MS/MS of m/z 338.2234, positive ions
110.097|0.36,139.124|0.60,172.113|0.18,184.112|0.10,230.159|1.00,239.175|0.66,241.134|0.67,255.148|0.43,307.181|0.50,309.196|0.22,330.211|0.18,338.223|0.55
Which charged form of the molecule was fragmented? [M+H]+. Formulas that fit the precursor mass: C21H27N3O (+2.1 ppm), C19H32NO2P (-2.8 ppm), C11H28FN9S (-3.3 ppm), C15H29F2N3O3 (-4.7 ppm), C14H24FN9 (+6.7 ppm); 17 CHNOPSFCl formulas within 10 ppm. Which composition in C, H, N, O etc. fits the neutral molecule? C21H27N3O. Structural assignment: CCN(C(=O)CN1CCC2(CCN2)CC1)c1cccc2ccccc12. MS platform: Bruker timsTOF Pro 2. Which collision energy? 20 eV. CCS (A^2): 166.7.
